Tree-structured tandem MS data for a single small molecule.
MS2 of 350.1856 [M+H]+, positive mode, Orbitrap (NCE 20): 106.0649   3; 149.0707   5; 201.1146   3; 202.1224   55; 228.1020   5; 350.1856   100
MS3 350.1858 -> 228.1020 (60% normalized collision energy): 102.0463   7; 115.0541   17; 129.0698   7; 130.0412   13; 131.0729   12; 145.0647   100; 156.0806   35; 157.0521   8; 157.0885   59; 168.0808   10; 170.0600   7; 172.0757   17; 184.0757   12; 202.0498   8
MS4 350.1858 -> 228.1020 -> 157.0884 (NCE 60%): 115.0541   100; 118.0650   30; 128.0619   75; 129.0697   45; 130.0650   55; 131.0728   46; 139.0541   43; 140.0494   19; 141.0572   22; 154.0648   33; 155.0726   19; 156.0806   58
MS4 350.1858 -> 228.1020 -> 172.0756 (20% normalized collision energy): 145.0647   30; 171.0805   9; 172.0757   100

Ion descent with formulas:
C21H24N3O2+ -(C7H10N2)-> C14H14NO2+ -(C3H3O2)-> C11H11N+
C21H24N3O2+ -(C7H10N2)-> C14H14NO2+ -(C3H4O)-> C11H10NO+
Give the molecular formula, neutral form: C21H23N3O2
Identity: 1-ETHYL-4-(4-METHOXYPHENYL)-N-[1-(PYRIDIN-3-YL)ETHYL]-1H-PYRROLE-2-CARBOXAMIDE
2D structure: CCn1cc(-c2ccc(OC)cc2)cc1C(=O)NC(C)c1cccnc1
